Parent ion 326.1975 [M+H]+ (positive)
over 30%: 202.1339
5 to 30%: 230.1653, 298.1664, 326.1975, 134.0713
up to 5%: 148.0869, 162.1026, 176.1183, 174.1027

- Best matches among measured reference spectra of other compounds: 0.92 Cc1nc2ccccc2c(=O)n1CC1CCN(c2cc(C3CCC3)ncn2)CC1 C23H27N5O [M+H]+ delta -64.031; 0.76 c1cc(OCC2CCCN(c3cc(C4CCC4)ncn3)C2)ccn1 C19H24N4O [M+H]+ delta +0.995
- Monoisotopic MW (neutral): 325.1903
- From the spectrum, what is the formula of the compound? C18H23N5O
- Structure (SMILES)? c1cnc(OCC2CCN(c3cc(C4CCC4)ncn3)CC2)cn1
- Instrument: Orbitrap ID-X
- Which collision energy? NCE 45
